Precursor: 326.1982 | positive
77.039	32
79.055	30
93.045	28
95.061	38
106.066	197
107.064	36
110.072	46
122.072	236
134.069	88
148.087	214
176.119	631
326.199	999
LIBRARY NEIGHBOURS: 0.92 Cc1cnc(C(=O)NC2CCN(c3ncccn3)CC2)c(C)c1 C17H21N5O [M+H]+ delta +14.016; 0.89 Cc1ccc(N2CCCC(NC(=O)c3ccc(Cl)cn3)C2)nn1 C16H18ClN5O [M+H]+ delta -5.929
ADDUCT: [M+H]+
CANDIDATE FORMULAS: C18H23N5O (+2.0 ppm), C15H27N5OS (-8.3 ppm), C11H28N5O4P (+9.3 ppm); 21 CHNOPSFCl formulas within 10 ppm
FORMULA: C18H23N5O
FRAGMENTS: 176.119 C10H14N3+, 148.087 C8H10N3+, 122.072 C6H8N3+, 110.072 C5H8N3+, 106.066 C7H8N+
SMILES: c1(C(=O)NC2CCCN(c3ccc(C)nn3)C2)ncc(C)cc1C
INSTRUMENT: Bruker timsTOF Pro 2
COLLISION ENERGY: 20/40/60 eV combined
CCS: 179.6
